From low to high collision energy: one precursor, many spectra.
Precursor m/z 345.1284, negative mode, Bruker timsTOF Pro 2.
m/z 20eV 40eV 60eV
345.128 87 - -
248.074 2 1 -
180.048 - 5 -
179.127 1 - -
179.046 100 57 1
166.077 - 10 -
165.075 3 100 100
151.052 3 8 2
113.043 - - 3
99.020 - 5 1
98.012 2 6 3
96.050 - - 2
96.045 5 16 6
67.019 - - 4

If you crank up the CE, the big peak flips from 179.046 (C8H7N2O3-) to 165.075 (C10H13S-).
What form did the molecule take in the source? [M-H]-
Empirical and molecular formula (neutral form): C18H22N2O3S
Any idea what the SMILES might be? N(CC(=O)NCc1ccco1)C(=O)c1cc2c(s1)CCCCCC2
